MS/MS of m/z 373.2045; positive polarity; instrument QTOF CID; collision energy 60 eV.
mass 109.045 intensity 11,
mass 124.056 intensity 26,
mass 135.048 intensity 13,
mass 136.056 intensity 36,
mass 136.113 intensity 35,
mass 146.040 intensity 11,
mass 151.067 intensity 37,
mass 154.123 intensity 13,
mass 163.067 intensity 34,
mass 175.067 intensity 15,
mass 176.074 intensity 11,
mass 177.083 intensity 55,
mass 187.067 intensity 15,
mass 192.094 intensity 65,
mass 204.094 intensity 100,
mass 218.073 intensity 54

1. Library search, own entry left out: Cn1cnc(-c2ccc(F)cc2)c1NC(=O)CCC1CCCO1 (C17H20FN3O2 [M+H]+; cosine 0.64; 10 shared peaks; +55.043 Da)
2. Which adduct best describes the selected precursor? [M+H]+
3. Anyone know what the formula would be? C20H25FN4O2
4. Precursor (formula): C20H26FN4O2+
5. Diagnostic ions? 109.045 = fluorobenzyl
6. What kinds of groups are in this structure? amide; alcohol; tertiary amine; benzene ring; pyrrolidine; pyrazole; aryl fluoride
7. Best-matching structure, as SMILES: Cc1cc(NC(=O)CN2CCC(O)C23CCCC3)n(-c2ccc(F)cc2)n1
